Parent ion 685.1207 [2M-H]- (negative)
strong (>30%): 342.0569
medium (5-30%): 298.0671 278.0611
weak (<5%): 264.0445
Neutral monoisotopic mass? 343.0638. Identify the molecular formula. C13H14FN3O5S. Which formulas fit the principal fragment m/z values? 342.0569 C13H13FN3O5S-. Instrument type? Bruker timsTOF Pro 2. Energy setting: 20 eV. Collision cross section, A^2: 225.9.
